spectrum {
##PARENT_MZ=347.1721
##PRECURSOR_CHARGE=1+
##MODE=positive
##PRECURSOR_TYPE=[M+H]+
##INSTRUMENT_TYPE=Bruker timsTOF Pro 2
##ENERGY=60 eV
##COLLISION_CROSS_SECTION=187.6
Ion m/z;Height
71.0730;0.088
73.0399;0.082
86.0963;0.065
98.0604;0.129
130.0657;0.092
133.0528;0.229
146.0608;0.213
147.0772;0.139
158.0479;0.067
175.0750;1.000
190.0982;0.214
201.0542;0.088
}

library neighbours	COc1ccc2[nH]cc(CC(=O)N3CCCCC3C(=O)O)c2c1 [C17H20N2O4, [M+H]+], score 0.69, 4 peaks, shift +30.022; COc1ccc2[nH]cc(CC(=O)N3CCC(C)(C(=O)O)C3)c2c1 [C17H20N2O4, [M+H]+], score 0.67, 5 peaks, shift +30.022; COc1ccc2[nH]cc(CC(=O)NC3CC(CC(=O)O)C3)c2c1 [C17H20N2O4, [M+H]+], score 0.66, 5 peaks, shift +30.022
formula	C17H22N4O4
fragments	190.0982 C10H12N3O+; 158.0479 C9H6N2O+; 98.0604 C5H8NO+; 86.0963 C5H12N+; 71.0730 C4H9N+
groups	amide, methoxy, carbamate, benzene ring, pyrazole
smiles	COC(=O)NC(C(=O)Nc1cc(-c2ccccc2OC)n[nH]1)C(C)C
